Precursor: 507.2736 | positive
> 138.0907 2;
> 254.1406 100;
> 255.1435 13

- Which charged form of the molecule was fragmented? [2M+H]+
- Give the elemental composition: C14H15N5
- Parent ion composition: C28H31N10+
- Rings/DBs: 10
- Structure, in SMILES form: N#Cc1cccc(CNc2nnc3n2CCCC3)c1
- Instrument: Bruker timsTOF Pro 2
- Energy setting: 40 eV
- Collision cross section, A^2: 207.8
